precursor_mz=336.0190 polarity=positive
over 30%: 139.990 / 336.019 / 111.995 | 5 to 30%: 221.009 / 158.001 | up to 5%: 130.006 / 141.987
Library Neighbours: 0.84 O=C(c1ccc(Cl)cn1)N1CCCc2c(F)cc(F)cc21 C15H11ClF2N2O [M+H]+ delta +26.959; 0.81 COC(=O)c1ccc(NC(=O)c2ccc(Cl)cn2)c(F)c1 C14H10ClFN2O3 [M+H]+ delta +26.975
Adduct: [M+H]+
Neutral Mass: 335.0107
Candidate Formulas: C10H8F2N3O6P (-0.5 ppm), C15H11ClNO4P (+0.9 ppm), C12H9ClF3N3OS (+3.1 ppm), C9H7ClF5N3O3 (+6.3 ppm), C9H10ClN5O5S (+7.8 ppm); 100 CHNOPSFCl formulas within 10 ppm
Formula: C12H9ClF3N3OS
Precursor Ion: C12H10ClF3N3OS+
Name: 4-chloro-N-(4-methyl-1,3-thiazol-2-yl)-N-(2,2,2-trifluoroethyl)pyridine-2-carboxamide
Smiles: Cc1csc(N(CC(F)(F)F)C(=O)c2cc(Cl)ccn2)n1
Instrument: Bruker timsTOF Pro 2
Collision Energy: 20 eV
Ccs: 165.2
